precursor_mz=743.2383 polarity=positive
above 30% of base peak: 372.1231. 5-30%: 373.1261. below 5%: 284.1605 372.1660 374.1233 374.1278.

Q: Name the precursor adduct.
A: [2M+H]+
Q: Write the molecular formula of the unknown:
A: C15H21N3O6S
Q: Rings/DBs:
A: 7
Q: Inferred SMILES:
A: CS(=O)(=O)N1CCC(N(CC(=O)O)C(=O)COc2cccnc2)CC1
Q: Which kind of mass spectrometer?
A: Bruker timsTOF Pro 2
Q: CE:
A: 20 eV
Q: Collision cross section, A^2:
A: 243.2
